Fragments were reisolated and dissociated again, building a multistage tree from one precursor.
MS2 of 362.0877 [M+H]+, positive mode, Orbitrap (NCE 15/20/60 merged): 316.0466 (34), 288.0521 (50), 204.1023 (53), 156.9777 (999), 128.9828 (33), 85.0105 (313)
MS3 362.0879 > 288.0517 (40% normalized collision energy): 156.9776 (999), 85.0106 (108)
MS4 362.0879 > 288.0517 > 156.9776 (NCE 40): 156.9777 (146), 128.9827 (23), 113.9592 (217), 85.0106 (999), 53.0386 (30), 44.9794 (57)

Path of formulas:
C18H20NO3S2+ -(C3H6O2)-> C15H14NOS2+ -(C9H9N)-> C6H5OS2+
Q: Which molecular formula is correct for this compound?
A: C18H19NO3S2
Q: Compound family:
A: Carboxylic acids and derivatives / Amino acids, peptides, and analogues
Q: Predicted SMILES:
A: CCOC(=O)C1Cc2ccccc2CN1C(=O)c1ccc(SC)s1
